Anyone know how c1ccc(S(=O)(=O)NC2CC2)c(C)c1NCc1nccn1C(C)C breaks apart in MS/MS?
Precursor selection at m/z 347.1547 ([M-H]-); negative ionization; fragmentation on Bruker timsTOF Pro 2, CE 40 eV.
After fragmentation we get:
Strong	225.071; 186.103 [C11H12N3-]; 170.028 [C7H8NO2S-]; 106.066 [C7H8N-]; 195.024 [C8H7N2O2S-]; 105.058 [C7H7N-]
Medium	169.019; 292.113 [C14H18N3O2S-]; 237.071; 168.012 [C7H6NO2S-]; 237.064; 63.963 [O2S-]; 120.013 [C3H6NO2S-]; 182.026
Weak	185.094; 67.030 [C3H3N2-]; 122.061; 64.971 [HO2S-]; 131.064; 347.152 [C17H23N4O2S-]
